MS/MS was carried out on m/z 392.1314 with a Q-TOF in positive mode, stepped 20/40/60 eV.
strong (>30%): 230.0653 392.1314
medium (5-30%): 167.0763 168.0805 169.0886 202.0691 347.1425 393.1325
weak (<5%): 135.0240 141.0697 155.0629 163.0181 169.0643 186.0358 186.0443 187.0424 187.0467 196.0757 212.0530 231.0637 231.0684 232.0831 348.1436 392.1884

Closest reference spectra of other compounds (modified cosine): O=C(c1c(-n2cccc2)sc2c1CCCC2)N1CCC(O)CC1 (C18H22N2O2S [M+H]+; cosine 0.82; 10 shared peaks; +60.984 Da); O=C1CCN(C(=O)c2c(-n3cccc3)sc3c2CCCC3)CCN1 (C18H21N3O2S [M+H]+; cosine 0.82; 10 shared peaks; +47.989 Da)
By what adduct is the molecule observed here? [M+Na]+
What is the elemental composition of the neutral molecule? C16H18F3N5O2
What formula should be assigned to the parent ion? C16H18F3N5NaO2+
Report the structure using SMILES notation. O=C(Cn1nnn(-c2ccccc2)c1=O)NC1CCC(C(F)(F)F)CC1
